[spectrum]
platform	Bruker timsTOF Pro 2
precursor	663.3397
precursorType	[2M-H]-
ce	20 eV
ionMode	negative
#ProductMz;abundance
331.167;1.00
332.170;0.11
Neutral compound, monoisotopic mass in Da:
332.1736
Formula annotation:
C18H24N2O4
Precursor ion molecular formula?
C36H47N4O8-
Formula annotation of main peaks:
331.167 C18H23N2O4-
